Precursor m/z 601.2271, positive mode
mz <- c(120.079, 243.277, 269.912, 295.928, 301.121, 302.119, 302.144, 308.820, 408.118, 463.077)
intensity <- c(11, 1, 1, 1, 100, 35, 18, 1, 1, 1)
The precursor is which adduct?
[2M+H]+
Predicted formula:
C16H16N2O4
Ion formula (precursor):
C32H33N4O8+
How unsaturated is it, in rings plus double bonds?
10
Does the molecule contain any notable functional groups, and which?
carboxylic acid; amide; benzene ring; pyridine
Structure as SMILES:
Cn1cc(C(=O)NC(C)(C(=O)O)c2ccccc2)ccc1=O
Which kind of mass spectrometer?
Bruker timsTOF Pro 2
Collision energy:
20 eV
Collision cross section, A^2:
270.2
